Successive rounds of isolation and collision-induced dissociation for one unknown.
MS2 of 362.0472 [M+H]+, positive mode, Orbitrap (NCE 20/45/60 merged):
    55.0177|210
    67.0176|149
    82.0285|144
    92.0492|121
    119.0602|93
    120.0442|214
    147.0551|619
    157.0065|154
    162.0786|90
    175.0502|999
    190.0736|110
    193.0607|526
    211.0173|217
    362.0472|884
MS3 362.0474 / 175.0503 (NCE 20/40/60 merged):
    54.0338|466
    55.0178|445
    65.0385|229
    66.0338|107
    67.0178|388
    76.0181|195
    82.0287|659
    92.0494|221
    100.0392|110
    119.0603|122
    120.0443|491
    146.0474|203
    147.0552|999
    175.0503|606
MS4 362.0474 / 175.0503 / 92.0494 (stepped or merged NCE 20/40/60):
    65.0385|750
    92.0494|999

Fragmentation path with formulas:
C12H16N3O6S2+, minus C3H9NO4S2 gives C9H7N2O2+
FORMULA	C12H15N3O6S2
SMILES	CS(=O)(=O)CCNS(=O)(=O)c1ccc(N2C(=O)CCC2=O)nc1
